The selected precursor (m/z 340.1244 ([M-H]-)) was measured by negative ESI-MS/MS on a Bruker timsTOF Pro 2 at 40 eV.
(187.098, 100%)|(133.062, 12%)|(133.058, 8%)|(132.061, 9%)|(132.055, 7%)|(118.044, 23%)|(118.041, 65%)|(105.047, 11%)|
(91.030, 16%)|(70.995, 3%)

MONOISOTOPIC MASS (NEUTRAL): 341.1310. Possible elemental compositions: C8H19F4N5O5 (-1.6 ppm), C17H19N5OS (+1.9 ppm), C13H19N5O6 (-5.4 ppm), C11H19ClF3N7 (-7.6 ppm); 53 CHNOPSFCl formulas within 10 ppm. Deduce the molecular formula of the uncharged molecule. C17H19N5OS. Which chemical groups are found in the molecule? nitrile, urea, pyridine, piperazine, thiophene. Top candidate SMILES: Cc1ccsc1CNC(=O)N1CCN(c2cc(C#N)ccn2)CC1.
